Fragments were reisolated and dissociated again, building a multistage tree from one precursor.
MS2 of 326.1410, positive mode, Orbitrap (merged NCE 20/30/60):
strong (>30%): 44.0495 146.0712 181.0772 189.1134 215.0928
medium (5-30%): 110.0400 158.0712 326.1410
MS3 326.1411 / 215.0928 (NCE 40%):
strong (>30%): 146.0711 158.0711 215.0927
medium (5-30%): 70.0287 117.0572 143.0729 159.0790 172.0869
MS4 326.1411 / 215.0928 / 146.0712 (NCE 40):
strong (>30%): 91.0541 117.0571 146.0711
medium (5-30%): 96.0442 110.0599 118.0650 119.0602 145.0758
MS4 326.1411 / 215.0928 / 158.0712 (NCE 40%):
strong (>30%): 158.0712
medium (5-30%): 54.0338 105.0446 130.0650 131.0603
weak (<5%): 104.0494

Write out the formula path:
C17H17FN5O+, minus C6H6FN gives C11H11N4O+, minus C3H3NO gives C8H8N3+
C17H17FN5O+, minus C6H6FN gives C11H11N4O+, minus C2H3NO gives C9H8N3+
adduct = [M+H]+
formula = C17H16FN5O
smiles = c1cc(NC(=O)NCCn2ccc(-c3ccccn3)n2)ccc1F
